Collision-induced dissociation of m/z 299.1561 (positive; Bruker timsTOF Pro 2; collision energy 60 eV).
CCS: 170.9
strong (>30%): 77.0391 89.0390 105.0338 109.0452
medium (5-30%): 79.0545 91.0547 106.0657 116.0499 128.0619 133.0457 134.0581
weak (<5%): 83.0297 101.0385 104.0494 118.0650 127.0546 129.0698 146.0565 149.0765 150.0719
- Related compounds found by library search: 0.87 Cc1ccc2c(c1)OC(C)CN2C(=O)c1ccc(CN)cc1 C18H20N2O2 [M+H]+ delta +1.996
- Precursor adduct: [M+H]+
- What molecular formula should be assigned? C18H19FN2O
- Write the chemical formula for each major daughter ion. 133.0457 C9H6F+, 116.0499 C8H6N+, 109.0452 C7H6F+, 106.0657 C7H8N+, 105.0338 C7H5O+, 89.0390 C7H5+, 79.0545 C6H7+, 77.0391 C6H5+
- SMILES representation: CC1c2c(F)cccc2CCN1C(=O)c1ccc(CN)cc1
